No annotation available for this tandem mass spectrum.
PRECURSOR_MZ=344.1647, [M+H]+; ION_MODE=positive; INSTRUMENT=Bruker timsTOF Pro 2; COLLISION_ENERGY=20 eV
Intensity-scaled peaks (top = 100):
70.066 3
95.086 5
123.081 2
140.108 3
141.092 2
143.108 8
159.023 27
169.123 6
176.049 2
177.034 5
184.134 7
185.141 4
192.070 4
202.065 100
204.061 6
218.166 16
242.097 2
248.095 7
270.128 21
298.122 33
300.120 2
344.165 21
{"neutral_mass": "343.1566", "fragments": "298.122 C13H20N3O3S+, 270.128 C12H20N3O2S+, 143.108 C8H15O2+", "formula": "C15H25N3O4S", "rdbe": "5", "smiles": "O=S(=O)(c1cnn(CC)c1)N1C(C)CCC(C(=O)OCC)C1C", "name": "rac-ethyl (2R,3R,6S)-1-[(1-ethyl-1H-pyrazol-4-yl)sulfonyl]-2,6-dimethylpiperidine-3-carboxylate"}
